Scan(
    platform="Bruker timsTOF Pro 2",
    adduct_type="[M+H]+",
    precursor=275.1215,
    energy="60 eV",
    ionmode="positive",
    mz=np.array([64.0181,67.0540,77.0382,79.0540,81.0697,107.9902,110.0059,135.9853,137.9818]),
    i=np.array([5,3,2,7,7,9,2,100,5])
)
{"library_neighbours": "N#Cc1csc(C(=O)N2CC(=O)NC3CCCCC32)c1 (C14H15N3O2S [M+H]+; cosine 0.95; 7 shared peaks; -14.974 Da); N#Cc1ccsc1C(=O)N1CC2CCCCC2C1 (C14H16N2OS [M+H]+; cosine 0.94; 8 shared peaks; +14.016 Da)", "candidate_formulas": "C15H18N2OS (+0.9 ppm), C14H23ClOS (-5.8 ppm), C17H16F2O (-9.8 ppm); 26 CHNOPSFCl formulas within 10 ppm", "formula": "C15H18N2OS", "fragments": "135.9853 C6H2NOS+; 107.9902 C5H2NS+; 81.0697 C6H9+; 79.0540 C6H7+; 64.0181 C4H2N+", "smiles": "N#Cc1ccsc1C(=O)N1CCC2(CCCCC2)C1", "name": "2-{2-azaspiro[4.5]decane-2-carbonyl}thiophene-3-carbonitrile"}
